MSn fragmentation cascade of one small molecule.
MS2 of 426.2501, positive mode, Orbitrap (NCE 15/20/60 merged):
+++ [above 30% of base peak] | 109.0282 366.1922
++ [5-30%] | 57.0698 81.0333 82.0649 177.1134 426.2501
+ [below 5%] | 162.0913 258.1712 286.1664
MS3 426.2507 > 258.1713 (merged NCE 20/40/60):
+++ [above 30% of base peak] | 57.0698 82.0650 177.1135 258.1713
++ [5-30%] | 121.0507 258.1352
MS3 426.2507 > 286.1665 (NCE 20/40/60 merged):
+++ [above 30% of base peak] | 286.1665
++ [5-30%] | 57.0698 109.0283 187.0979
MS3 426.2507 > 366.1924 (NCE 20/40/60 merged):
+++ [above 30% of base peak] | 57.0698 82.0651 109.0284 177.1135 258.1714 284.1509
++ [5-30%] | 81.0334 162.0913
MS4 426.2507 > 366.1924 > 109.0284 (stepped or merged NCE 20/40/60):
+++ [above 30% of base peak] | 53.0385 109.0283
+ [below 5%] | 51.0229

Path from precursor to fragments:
C23H32N5O3+ -(C9H12O3)-> C14H20N5+
C23H32N5O3+ -(C8H12O2)-> C15H20N5O+
C23H32N5O3+ -(C3H8O)-> C20H24N5O2+ -(C14H19N5)-> C6H5O2+
Adduct: [M+H]+
Formula: C23H31N5O3
Smiles: CC(C)OCc1ccc(C(=O)N2CCC(c3nnc4ccc(C(C)(C)C)nn34)CC2)o1
